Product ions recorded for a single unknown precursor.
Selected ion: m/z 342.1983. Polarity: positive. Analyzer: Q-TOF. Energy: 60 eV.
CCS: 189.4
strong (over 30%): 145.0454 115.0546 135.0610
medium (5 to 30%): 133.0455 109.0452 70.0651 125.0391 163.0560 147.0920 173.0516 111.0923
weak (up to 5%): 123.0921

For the [M+H]+ case the neutral comes to 342.1983 - 1.0073 = 341.1910 Da.
Filtering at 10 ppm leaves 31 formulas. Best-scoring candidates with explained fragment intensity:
C17H25F2N3O2 -1.3 ppm, 59%
C20H24FN3O +2.0 ppm, 100%
C13H21F2N9 +6.5 ppm, 90%
C20H24FN3O was retained as the molecular formula: +2.0 ppm, RDBE 10, best fragment agreement.
How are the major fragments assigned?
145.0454 C10H6F+, loss of C10H19N3O
135.0610 C9H8F+, loss of C11H17N3O
133.0455 C9H6F+, loss of C11H19N3O
125.0391 C10H5+, loss of C10H20FN3O
115.0546 C9H7+, loss of C11H18FN3O
109.0452 C7H6F+, loss of C13H19N3O; fluorobenzyl
70.0651 C4H8N+, loss of C16H17FN2O; pyrrolinium (proline/pyrrolidine immonium)
Fragment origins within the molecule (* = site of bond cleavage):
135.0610 *C1CC1c1ccc(F)cc1
133.0455 *C1CC1c1ccc(F)cc1
115.0546 *c1ccc(C2CC2*)cc1
109.0452 *C(*)c1ccc(F)cc1
Our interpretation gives 4-{1-[2-(4-fluorophenyl)cyclopropanecarbonyl]pyrrolidin-2-yl}-1,3,5-trimethyl-1H-pyrazole (C20H24FN3O): Cc1nn(C)c(C)c1C1CCCN1C(=O)C1CC1c1ccc(F)cc1
